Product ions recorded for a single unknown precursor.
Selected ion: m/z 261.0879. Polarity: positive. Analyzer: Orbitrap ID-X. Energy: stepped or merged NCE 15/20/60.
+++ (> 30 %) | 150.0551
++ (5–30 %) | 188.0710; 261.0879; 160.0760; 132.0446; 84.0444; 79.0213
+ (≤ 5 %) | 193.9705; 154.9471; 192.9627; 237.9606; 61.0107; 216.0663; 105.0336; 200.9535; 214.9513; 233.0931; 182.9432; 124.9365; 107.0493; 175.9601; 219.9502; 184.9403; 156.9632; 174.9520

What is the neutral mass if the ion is [M+H]+? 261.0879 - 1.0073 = 260.0806 Da.
At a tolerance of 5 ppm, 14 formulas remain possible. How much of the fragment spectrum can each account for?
C6H18ClN4O3P +0.5 ppm, 64%
C10H13FN2O5 -0.9 ppm, 60%
C13H12N2O4 +3.5 ppm, 77%
C11H14F2N2OS +4.4 ppm, 20%
Going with C13H12N2O4 here - most fragments fit it, +3.5 ppm off, RDBE 9.
Fragment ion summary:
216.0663 C12H10NO3+, loss of formamide (or NH3 + CO) (CH3NO)
188.0710 C11H10NO2+, loss of C2H3NO2
160.0760 C10H10NO+, loss of C3H3NO3
150.0551 C8H8NO2+, loss of C5H5NO2
132.0446 C8H6NO+, loss of C5H7NO3
105.0336 C7H5O+, loss of C6H8N2O3; benzoyl
84.0444 C4H6NO+, loss of C9H7NO3
Pieces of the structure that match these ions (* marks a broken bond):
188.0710 *CCC(*)N1Cc2cc(O)ccc2C1=O
150.0551 *N1Cc2cc(O)ccc2C1=O
132.0446 *c1ccc2c(c1)CN(*)C2=O
105.0336 *Cc1cc(O)ccc1*
Confirmed: O=C1CCC(N2Cc3cc(O)ccc3C2=O)C(=O)N1 (C13H12N2O4).
